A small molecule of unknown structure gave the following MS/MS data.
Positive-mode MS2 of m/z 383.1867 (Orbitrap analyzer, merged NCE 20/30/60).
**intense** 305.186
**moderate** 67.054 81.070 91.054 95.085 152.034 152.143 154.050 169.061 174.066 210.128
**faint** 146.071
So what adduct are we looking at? [M+H-H2O]+. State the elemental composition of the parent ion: C24H23N4O+. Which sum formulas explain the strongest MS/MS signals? 210.128 C15H16N+, 174.066 C9H8N3O+, 95.085 C7H11+, 91.054 C7H7+, 81.070 C6H9+. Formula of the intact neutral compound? C24H24N4O2. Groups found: amide; alcohol; benzene ring; pyridine; imidazole. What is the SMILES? O=C(CCc1nc2ncccc2[nH]1)N(Cc1ccccc1)CC(O)c1ccccc1.
